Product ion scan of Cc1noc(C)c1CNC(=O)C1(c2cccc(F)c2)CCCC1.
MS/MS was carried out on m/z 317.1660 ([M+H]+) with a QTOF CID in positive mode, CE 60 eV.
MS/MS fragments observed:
Product m/z = 68.049,82.065,83.029,109.045,135.060,148.056,163.092
Intensity = 67,28,57,999,23,20,21
Collision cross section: 172.4
